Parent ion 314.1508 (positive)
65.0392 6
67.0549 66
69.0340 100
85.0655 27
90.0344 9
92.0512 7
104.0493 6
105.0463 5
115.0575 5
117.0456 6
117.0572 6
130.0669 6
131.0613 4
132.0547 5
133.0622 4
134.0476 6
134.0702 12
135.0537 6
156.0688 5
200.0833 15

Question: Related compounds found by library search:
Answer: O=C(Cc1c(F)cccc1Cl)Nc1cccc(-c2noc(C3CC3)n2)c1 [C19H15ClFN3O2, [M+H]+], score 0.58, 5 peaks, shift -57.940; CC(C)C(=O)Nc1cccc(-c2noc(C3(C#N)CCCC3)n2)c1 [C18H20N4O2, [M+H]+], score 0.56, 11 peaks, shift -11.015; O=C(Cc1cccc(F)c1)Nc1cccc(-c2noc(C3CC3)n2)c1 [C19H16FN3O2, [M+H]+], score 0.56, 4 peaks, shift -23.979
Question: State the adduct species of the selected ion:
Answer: [M+H]+
Question: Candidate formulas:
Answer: C17H19N3O3 (+2.8 ppm), C16H24ClNO3 (-3.0 ppm), C12H19F4N3O2 (+7.0 ppm), C14H23N3O3S (-7.9 ppm), C12H17F2N7O (-8.8 ppm); 34 CHNOPSFCl formulas within 10 ppm
Question: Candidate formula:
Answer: C17H19N3O3
Question: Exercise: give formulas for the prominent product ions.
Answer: 200.0833 C11H10N3O+; 90.0344 C6H4N+; 85.0655 C5H9O+; 69.0340 C4H5O+; 67.0549 C5H7+
Question: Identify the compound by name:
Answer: N-[3-(5-cyclopropyl-1,2,4-oxadiazol-3-yl)phenyl]oxane-4-carboxamide
Question: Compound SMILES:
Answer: O=C(Nc1cccc(-c2noc(C3CC3)n2)c1)C1CCOCC1
Question: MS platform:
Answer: Bruker timsTOF Pro 2
Question: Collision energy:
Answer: 60 eV
Question: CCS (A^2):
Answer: 183.2
